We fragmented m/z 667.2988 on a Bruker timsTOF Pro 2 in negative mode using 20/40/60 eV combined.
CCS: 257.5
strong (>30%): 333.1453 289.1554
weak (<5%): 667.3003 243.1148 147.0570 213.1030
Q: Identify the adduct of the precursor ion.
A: [2M-H]-
Q: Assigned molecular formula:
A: C17H22N2O5
Q: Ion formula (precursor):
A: C34H43N4O10-
Q: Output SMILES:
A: CCOC1CC(NC(=O)c2ccnc(C(=O)O)c2)C12CCOCC2
Q: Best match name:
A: 4-{[(1R,3R)-3-ethoxy-7-oxaspiro[3.5]nonan-1-yl]carbamoyl}pyridine-2-carboxylic acid
